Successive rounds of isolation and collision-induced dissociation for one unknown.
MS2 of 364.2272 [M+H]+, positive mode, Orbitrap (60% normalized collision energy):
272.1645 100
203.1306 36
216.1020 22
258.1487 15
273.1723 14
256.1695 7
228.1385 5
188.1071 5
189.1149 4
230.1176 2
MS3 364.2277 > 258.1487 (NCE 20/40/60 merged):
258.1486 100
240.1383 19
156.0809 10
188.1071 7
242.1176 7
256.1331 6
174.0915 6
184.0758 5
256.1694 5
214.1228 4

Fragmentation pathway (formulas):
C24H30NO2+ -(C8H10)-> C16H20NO2+
Q: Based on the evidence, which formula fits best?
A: C24H29NO2
Q: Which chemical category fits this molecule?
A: Organoheterocyclic compounds > Quinolines and derivatives > Benzoquinolines
Q: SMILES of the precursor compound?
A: CC1(C)CC(=O)C2=C(C1)NC1=C(C(=O)CC(C)(C)C1)C2Cc1ccccc1
